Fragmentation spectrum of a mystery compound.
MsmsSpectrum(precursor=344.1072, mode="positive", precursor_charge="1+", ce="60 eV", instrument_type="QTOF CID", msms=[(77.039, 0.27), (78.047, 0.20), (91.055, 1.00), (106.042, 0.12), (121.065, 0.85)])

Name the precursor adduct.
[M+H]+
Assigned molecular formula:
C17H17N3O3S
Proposed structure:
c1cc(CNc2ncnc3ccc(S(C)(=O)=O)cc23)cc(OC)c1
